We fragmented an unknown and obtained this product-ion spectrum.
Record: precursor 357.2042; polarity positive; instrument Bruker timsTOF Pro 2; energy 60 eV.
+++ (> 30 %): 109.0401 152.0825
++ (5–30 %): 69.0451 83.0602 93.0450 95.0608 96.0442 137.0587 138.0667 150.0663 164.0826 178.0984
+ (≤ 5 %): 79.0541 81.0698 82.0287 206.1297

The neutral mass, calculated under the [M+H]+ assumption, is 357.2042 - 1.0073 = 356.1969 Da.
Elemental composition C18H24N6O2 (+2.4 ppm, RDBE 10), picked from 48 formulas within 10 ppm.
Observed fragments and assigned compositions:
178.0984 C9H12N3O+, loss of C9H13N3O
152.0825 C7H10N3O+, loss of C11H15N3O
138.0667 C6H8N3O+, loss of C12H17N3O
109.0401 C5H5N2O+, loss of C13H20N4O
83.0602 C4H7N2+, loss of C14H18N4O2
Observed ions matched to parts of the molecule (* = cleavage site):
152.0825 *N(Cc1cncnc1)C(C)=O
109.0401 *c1nccc(OC)n1
The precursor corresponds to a C18H24N6O2 species with structure n1c(OC)ccnc1N1CCCC(N(Cc2cncnc2)C(C)=O)CC1.
